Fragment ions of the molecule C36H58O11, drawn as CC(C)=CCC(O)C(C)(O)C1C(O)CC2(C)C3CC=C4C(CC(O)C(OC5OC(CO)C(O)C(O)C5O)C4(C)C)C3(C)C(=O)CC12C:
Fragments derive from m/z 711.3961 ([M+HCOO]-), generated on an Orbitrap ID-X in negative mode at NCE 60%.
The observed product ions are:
<peaks>
71.014  1000 = C3H3O2-
85.029  719 = C4H5O2-
101.024  620 = C4H5O3-
59.014  597 = C2H3O2-
73.029  455 = C3H5O2-
113.024  311 = C5H5O3-
83.014  245 = C4H3O2-
123.081  179 = C8H11O-
137.060  161 = C8H9O2-
72.021  149 = C3H4O2-
95.013  137 = C5H3O2-
327.194  132 = C21H27O3-
</peaks>
